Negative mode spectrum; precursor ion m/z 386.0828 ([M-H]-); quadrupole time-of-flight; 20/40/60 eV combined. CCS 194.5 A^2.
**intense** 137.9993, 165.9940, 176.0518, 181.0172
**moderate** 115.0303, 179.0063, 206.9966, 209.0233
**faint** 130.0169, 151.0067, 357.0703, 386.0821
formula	C18H15ClFN5O2
smiles	COc1cc(-n2cnnn2)c(Cl)cc1C(=O)NC1CC1c1cccc(F)c1
